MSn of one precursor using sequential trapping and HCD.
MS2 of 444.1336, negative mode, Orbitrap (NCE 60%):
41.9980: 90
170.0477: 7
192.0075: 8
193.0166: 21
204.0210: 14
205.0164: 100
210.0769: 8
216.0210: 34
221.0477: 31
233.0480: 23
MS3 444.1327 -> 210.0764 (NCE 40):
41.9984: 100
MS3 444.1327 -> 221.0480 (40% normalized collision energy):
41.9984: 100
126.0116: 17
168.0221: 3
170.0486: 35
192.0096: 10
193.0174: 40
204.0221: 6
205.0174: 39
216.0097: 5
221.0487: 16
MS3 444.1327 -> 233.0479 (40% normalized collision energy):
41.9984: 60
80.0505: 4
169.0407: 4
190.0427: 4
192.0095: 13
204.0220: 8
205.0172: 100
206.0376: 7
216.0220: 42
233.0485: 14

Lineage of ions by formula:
C22H23ClN3O5- -(C12H11ClN2O)-> C10H12NO4-
C22H23ClN3O5- -(C11H13NO4)-> C11H10ClN2O-
C22H23ClN3O5- -(C10H13NO4)-> C12H10ClN2O-
Question: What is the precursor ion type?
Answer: [M-H]-
Question: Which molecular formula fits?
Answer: C22H24ClN3O5
Question: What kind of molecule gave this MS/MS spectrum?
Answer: Organoheterocyclic compounds > Piperidines
Question: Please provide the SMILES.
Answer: COc1cc(C(=O)N2CCC3(CC2)NC(=O)c2ccc(Cl)cc2N3)cc(OC)c1OC
Question: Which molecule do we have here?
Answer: 7'-CHLORO-1-(3,4,5-TRIMETHOXYBENZOYL)-3',4'-DIHYDRO-1'H-SPIRO[PIPERIDINE-4,2'-QUINAZOLIN]-4'-ONE
